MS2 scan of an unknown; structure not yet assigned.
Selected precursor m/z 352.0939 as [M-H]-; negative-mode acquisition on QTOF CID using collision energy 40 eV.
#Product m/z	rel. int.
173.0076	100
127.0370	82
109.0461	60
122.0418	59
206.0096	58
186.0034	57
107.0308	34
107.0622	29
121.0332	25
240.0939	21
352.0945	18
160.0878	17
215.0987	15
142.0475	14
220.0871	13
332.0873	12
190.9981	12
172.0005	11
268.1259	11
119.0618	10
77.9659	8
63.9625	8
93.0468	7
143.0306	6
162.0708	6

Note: [M-H]- assumed; M = 352.0939 + 1.0073 = 353.1012 Da.
Formula: C16H17F2N3O2S, +0.6 ppm, RDBE 9 (one of 95 candidates at 10 ppm).
Can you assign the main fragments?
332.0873 C16H15FN3O2S-, loss of hydrogen fluoride (FH)
206.0096 C7H6F2NO2S-, loss of C9H10N2
190.9981 C7H5F2O2S-, loss of C9H11N3
186.0034 C7H5FNO2S-, loss of C9H11FN2
173.0076 C7H6FO2S-, loss of C9H10FN3
160.0878 C9H10N3-, loss of C7H6F2O2S
127.0370 C7H5F2-, loss of C9H11N3O2S
119.0618 C7H7N2-, loss of C9H9F2NO2S
109.0461 C7H6F-, loss of C9H10FN3O2S
Annotation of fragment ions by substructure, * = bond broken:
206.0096 *NS(=O)(=O)c1cc(C)c(F)cc1F
190.9981 *S(=O)(=O)c1cc(C)c(F)cc1F
160.0878 *NC1CCN(c2ccccn2)C1
127.0370 *c1cc(C)c(F)cc1F
The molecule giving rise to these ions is Cc1cc(S(=O)(=O)NC2CCN(c3ccccn3)C2)c(F)cc1F (C16H17F2N3O2S).
